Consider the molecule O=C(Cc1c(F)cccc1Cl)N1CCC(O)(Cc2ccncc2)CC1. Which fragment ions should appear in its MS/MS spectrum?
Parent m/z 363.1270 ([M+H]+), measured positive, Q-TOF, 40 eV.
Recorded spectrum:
{"ions": [[93.0577, 6, "C6H7N+"], [94.0656, 100, "C6H8N+"], [143.0062, 15, "C7H5ClF+"], [146.0969, 11, "C10H12N+"], [158.0969, 7, "C11H12N+"], [175.1232, 9, "C11H15N2+"], [188.0278, 15, "C8H8ClFNO+"], [345.1166, 3, "C19H19ClFN2O+"]]}
Collision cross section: 189.6
